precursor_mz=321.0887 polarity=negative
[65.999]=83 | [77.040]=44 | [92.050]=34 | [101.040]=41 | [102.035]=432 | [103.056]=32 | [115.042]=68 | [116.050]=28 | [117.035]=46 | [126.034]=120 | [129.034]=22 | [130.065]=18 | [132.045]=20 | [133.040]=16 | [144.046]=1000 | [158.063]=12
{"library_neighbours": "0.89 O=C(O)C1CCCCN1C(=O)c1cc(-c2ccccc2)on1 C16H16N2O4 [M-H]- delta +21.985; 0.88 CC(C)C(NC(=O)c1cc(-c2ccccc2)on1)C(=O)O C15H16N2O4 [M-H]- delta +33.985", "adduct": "[M-H]-", "neutral_mass": "322.0954", "formula": "C18H14N2O4", "smiles": "O=C(Cc1cc(-c2ccccc2)on1)Nc1cccc(C(=O)O)c1", "name": "3-[2-(5-phenyl-1,2-oxazol-3-yl)acetamido]benzoic acid", "instrument": "Bruker timsTOF Pro 2", "collision_energy": "60 eV", "ccs": "175.3"}
